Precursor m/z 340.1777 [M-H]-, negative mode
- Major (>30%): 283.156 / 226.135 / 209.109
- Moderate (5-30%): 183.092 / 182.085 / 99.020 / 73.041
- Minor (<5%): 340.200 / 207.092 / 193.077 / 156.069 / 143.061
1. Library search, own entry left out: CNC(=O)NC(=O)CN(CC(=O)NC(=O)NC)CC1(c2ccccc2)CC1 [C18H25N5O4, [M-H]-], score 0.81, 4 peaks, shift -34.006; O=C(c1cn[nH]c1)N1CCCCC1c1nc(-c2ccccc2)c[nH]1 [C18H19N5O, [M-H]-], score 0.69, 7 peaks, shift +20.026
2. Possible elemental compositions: C18H23N5O2 (-0.6 ppm), C12H29Cl2N7 (-3.4 ppm), C18H28FNO2S (+7.3 ppm); 29 CHNOPSFCl formulas within 10 ppm
3. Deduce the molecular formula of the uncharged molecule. C18H23N5O2
4. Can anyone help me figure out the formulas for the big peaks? 283.156 C16H19N4O-; 226.135 C14H16N3-; 209.109 C14H13N2-; 183.092 C12H11N2-; 182.085 C12H10N2-; 99.020 C3H3N2O2-; 73.041 C2H5N2O-
5. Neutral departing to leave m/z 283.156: C2H3NO
6. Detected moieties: amide; urea; benzene ring; piperidine; imidazole
7. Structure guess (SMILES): CNC(=O)NCC(=O)N1CCCCC1c1nc(-c2ccccc2)c[nH]1
8. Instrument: Bruker timsTOF Pro 2
9. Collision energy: 40 eV
10. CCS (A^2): 195.3
